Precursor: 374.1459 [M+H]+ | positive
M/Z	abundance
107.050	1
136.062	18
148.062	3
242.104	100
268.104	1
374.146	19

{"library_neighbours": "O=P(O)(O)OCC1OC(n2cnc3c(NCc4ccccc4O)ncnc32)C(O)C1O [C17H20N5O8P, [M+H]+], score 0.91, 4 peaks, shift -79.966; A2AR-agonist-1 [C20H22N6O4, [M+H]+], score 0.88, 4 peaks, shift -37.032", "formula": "C17H19N5O5", "class": "Nucleosides, nucleotides, and analogues / Purine nucleosides", "np_class": "Carbohydrates > Nucleosides", "groups": "phenol, alcohol, benzene ring, imidazole, pyrimidine", "smiles": "OCC1OC(n2cnc3c(NCc4ccc(O)cc4)ncnc32)C(O)C1O", "name": "N6-(4-Hydroxybenzyl)-adenosine", "reported_from": "Solanum lycopersicum, Gastrodia elata", "instrument": "Orbitrap ID-X", "collision_energy": "NCE 20%"}
